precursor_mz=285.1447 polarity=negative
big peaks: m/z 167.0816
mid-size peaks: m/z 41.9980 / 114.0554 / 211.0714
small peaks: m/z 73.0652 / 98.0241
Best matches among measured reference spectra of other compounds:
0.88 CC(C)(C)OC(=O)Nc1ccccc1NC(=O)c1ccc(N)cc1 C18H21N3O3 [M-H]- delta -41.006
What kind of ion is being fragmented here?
[M-H]-
Q: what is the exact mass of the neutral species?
286.1529
Which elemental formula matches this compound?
C13H22N2O5
Write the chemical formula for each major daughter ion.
211.0714 C9H11N2O4-; 167.0816 C8H11N2O2-; 41.9980 CNO-
Are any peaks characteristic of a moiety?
41.9980 = cyanate
Notes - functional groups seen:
carboxylic acid, amide, carbamate, pyrrolidine
Annotation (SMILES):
CC(NC(=O)OC(C)(C)C)C(=O)N1CCCC1C(=O)O
Chemical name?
Boc-ala-pro-oh
Instrument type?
Orbitrap ID-X
Energy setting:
30% (normalized)
